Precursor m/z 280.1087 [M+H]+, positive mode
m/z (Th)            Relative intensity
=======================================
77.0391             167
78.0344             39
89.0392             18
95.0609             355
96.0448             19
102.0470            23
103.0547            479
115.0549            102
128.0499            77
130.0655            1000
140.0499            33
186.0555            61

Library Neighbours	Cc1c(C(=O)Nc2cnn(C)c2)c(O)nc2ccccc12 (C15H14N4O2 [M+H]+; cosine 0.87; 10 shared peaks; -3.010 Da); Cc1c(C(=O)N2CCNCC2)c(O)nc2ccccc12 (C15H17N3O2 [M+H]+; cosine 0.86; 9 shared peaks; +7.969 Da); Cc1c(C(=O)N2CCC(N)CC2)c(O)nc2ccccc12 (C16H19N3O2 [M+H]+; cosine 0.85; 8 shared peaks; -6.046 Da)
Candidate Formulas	C16H13N3O2 (+2.3 ppm), C11H14ClN7 (+5.4 ppm), C12H19ClFNO3 (-8.3 ppm); 25 CHNOPSFCl formulas within 10 ppm
Formula	C16H13N3O2
Groups	amide, benzene ring, pyridine
Smiles	Cc1c(C(=O)Nc2ccncc2)c(O)nc2ccccc12
Name	2-hydroxy-4-methyl-N-(pyridin-4-yl)quinoline-3-carboxamide
Instrument	Bruker timsTOF Pro 2
Collision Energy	60 eV
Ccs	164.4
